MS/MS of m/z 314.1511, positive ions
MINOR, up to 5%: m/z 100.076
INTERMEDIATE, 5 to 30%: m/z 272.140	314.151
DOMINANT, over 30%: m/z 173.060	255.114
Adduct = [M+H]+
Formula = C17H19N3O3
Precursor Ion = C17H20N3O3+
Smiles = CCc1ccc2occ(-c3nc(C(C)(C)NC(C)=O)no3)c2c1
Instrument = Bruker timsTOF Pro 2
Collision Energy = 20 eV
